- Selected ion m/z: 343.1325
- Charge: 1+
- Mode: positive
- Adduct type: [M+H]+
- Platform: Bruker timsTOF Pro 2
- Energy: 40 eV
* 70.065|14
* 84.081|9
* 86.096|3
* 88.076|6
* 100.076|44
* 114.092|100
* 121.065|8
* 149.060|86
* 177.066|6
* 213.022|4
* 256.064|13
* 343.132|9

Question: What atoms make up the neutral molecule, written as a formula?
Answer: C15H22N2O5S
Question: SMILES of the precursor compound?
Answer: OC(=O)c1cc(C)c(C)c(S(=O)(=O)NCCN2CCOCC2)c1
